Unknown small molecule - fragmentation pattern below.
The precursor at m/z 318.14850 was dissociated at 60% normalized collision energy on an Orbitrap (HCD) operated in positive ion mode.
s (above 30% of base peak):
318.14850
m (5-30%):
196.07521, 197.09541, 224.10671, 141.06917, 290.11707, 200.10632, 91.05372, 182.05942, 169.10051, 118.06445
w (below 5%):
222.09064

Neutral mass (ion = [M+H]+): 318.14850 - 1.0073 = 317.1412 Da.
20 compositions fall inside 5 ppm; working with C21H19NO2 (-1.1 ppm; RDBE 13).
Peak-by-peak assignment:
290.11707 C19H16NO2+, loss of ethylene (C2H4)
224.10671 C15H14NO+, loss of C6H6O
222.09064 C15H12NO+, loss of C6H8O
200.10632 C13H14NO+, loss of C8H6O
196.07521 C13H10NO+, loss of C8H10O
182.05942 C12H8NO+, loss of C9H12O
118.06445 C8H8N+, loss of C13H12O2
The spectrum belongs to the C21H19NO2 compound O=c1c(-c2ccccc2)c(O)c2c(n1-c1ccccc1)CCCC2.
